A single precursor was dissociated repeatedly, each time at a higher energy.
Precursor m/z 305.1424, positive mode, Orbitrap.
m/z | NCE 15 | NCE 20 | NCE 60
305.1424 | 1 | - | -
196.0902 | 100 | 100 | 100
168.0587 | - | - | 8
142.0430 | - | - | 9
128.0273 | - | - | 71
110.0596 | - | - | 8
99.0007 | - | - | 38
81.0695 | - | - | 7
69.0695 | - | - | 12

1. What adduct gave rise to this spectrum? [M+H]+
2. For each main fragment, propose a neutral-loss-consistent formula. 196.0902 C9H14N3S+, 128.0273 C4H6N3S+, 99.0007 C3H3N2S+, 69.0695 C5H9+
3. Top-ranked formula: C15H20N4OS
4. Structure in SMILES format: Cc1cc(OCC2CCN(c3nnc(C)s3)CC2)ccn1
